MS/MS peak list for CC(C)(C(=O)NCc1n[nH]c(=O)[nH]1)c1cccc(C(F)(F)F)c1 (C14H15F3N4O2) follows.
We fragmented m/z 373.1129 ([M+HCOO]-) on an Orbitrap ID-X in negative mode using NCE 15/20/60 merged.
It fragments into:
major (over 30%): 327.1074 | moderate (5 to 30%): 41.9981,139.0257 | minor (up to 5%): 96.0198,68.0137
